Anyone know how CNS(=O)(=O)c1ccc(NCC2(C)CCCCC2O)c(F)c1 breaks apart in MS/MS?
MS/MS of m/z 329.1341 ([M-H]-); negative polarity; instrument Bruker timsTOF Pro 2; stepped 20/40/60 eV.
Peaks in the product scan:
Large:
213.035, 329.134 [C15H22FN2O3S-]
Medium:
109.033, 110.041 [C6H5FN-], 125.030, 126.032, 149.072, 151.065, 172.995 [C6H4FNO2S-], 203.031, 216.124, 309.124 [C15H21N2O3S-]
Small:
111.081 [C7H11O-], 215.132
CCS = 196.2
